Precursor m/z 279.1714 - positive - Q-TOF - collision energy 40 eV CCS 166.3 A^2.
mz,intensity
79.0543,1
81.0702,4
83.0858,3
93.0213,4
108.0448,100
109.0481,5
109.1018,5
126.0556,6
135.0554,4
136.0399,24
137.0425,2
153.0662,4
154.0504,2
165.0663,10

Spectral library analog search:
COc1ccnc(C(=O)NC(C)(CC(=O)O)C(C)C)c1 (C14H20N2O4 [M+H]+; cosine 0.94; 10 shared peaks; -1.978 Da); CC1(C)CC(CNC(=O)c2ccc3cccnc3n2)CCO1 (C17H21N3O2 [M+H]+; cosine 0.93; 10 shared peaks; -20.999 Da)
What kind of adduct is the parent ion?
[M+H]+
Anyone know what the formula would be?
C15H22N2O3
Deduced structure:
c1cc(OC)cc(C(=O)NCC2CCOC2C(C)C)n1
Compound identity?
4-methoxy-N-{[(2R,3R)-2-(propan-2-yl)oxolan-3-yl]methyl}pyridine-2-carboxamide
